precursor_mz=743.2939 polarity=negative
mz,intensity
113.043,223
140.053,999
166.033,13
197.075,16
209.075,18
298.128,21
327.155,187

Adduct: [2M-H]-
Formula: C20H24N2O3S
Groups: carboxylic acid, amide, benzene ring, piperidine, thiazole
Smiles: CC(C)(C)c1ncsc1C(=O)N1CCC(C(=O)O)(c2ccccc2)CC1
Instrument: Bruker timsTOF Pro 2
Collision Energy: 60 eV
Ccs: 279.6
